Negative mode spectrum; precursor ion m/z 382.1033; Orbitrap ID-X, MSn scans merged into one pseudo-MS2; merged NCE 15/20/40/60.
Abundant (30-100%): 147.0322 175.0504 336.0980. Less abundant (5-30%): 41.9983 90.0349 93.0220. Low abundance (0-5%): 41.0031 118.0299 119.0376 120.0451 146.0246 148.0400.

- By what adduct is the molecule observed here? [M+HCOO]-
- Write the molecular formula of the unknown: C18H15N3O4
- Proposed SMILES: c1cc(=O)n(CC(=O)Nc2cccc(C(C)=O)c2)nc1-c1ccco1
